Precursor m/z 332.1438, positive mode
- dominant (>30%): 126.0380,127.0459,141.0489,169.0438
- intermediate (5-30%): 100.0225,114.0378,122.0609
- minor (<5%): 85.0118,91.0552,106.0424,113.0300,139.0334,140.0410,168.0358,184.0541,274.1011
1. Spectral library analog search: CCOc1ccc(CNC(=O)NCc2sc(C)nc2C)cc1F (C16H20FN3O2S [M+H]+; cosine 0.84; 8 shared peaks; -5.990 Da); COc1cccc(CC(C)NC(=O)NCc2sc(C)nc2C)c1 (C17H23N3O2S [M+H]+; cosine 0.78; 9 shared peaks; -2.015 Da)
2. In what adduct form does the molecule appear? [M+H]+
3. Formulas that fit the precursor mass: C17H18F5N (+1.8 ppm), C17H21N3O2S (+3.2 ppm), C9H26ClN7S2 (-4.3 ppm), C16H23ClFNO3 (+4.5 ppm), C22H21NS (-8.9 ppm); 54 CHNOPSFCl formulas within 10 ppm
4. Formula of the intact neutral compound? C17H21N3O2S
5. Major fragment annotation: 169.0438 C7H9N2OS+, 141.0489 C6H9N2S+, 140.0410 C6H8N2S+, 127.0459 C6H9NS+, 126.0380 C6H8NS+, 122.0609 C7H8NO+, 114.0378 C5H8NS+, 100.0225 C4H6NS+
6. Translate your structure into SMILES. C=CCOc1ccccc1CNC(=O)NCc1sc(C)nc1C
7. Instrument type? Bruker timsTOF Pro 2
8. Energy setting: 40 eV
9. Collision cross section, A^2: 181.4
